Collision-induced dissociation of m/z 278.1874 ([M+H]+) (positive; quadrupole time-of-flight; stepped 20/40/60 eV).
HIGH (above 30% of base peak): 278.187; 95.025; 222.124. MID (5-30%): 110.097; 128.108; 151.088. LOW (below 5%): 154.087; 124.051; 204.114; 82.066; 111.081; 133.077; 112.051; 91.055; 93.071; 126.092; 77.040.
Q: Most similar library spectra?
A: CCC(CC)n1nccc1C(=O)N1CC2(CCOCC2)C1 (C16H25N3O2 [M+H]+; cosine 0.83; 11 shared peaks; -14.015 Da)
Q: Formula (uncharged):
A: C15H23N3O2
Q: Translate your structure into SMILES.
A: C1CCC2(CCOC2)N1C(=O)c1ccnn1CC(C)C
